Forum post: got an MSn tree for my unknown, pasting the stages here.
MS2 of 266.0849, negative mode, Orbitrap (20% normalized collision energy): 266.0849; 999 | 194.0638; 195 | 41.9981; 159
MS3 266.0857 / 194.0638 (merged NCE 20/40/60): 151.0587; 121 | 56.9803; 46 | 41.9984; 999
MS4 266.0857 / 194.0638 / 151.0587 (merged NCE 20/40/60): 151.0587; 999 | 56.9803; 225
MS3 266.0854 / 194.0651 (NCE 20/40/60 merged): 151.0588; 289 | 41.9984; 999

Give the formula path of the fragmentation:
C13H16NO3S-, minus C3H4O2 gives C10H12NOS-, minus CHNO gives C9H11S-
ADDUCT	[M-H]-
FORMULA	C13H17NO3S
SMILES	O=C(O)CCNC(=O)c1cc2c(s1)CCCCC2
